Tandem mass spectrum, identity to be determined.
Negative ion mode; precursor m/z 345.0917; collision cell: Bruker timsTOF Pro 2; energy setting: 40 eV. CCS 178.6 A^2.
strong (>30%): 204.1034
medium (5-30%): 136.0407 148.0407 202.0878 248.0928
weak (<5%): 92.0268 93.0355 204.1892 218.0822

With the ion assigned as [M-H]-, the free molecule has mass 345.0917 + 1.0073 = 346.0990.
Taking C17H18N2O4S from the 92 candidates at 10 ppm (+0.7 ppm error, RDBE 10).
Diagnostic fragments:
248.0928 C13H14NO4-, loss of C4H3NS
204.1034 C12H14NO2-, loss of C5H3NO2S
202.0878 C12H12NO2-, loss of C5H5NO2S
148.0407 C8H6NO2-, loss of C9H11NO2S
136.0407 C7H6NO2-, loss of C10H11NO2S
Fragment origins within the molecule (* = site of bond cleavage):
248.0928 *Oc1cccc(C(=O)N2CCC(C)(C(=O)O)C2)c1
204.1034 *Oc1cccc(C(=O)N2CCC(*)(C)C2)c1
202.0878 *Oc1cccc(C(=O)N2CCC(*)(C)C2)c1
136.0407 *C(=O)N1CCC(C)(C(*)=O)C1
The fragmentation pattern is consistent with CC1(C(=O)O)CCN(C(=O)c2cccc(OCc3cscn3)c2)C1, formula C17H18N2O4S.
